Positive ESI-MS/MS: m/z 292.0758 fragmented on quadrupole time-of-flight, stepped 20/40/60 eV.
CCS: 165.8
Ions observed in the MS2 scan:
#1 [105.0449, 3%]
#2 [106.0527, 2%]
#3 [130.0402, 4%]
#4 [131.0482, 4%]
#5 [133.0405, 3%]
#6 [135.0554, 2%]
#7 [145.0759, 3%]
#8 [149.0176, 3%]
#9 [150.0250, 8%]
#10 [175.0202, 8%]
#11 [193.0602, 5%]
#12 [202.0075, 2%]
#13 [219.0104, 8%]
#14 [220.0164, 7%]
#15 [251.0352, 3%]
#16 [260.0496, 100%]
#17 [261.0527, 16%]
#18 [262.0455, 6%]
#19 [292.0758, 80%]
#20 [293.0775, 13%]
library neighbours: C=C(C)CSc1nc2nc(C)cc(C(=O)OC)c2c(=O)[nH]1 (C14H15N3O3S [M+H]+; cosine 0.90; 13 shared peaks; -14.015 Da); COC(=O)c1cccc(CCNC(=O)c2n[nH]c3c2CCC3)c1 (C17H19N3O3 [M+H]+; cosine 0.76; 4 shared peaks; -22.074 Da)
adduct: [M+H]+
formula: C13H13N3O3S
precursor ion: C13H14N3O3S+
neutral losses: CH4O (methanol) to 260.0496
smiles: C=CCSc1nc2nc(C)cc(C(=O)OC)c2c(=O)[nH]1
